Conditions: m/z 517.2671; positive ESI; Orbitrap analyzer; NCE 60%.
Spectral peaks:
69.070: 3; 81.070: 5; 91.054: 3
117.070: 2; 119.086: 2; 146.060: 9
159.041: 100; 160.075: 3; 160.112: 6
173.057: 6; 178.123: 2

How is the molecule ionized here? [M+H]+
Suggest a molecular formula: C29H35F3N2O3
Structural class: Benzene and substituted derivatives / Trifluoromethylbenzenes
Name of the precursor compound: Siponimod
Structure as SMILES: CCc1cc(C(C)=NOCc2ccc(C3CCCCC3)c(C(F)(F)F)c2)ccc1CN1CC(C(=O)O)C1
